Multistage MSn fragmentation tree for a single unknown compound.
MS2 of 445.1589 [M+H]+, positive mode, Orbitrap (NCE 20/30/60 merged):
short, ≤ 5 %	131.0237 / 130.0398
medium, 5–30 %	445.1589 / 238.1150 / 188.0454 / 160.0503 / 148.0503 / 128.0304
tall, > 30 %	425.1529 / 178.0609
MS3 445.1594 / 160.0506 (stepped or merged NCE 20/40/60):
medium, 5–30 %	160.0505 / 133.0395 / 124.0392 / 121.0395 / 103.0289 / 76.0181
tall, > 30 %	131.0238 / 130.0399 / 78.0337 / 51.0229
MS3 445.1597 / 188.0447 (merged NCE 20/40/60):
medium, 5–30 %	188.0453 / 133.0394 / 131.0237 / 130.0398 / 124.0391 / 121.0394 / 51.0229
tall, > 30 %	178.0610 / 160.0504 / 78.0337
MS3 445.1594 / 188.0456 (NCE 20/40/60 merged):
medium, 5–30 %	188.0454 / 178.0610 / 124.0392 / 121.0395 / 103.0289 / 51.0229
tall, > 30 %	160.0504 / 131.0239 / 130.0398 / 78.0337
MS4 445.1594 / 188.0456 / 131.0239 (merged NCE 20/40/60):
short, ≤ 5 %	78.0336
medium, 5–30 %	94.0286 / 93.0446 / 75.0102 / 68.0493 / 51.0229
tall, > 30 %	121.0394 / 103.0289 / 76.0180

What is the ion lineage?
C21H20F3N6O2+, minus C13H14F3N3O gives C8H6N3O+
C21H20F3N6O2+, minus C12H14F3N3 gives C9H6N3O2+, minus C2H3NO gives C7H3N2O+
FORMULA	C21H19F3N6O2
SMILES	c1cnc2ncn(CC(=O)N3CC4CN(c5ccc(C(F)(F)F)cn5)CC4C3)c(=O)c2c1
